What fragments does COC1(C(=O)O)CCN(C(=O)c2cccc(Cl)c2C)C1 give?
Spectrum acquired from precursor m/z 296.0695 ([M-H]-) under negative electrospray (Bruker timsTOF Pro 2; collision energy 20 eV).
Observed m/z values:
minor: m/z 220.054
intermediate: m/z 125.017 / 168.023
dominant: m/z 252.080 / 296.071
Ion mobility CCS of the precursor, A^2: 170.1
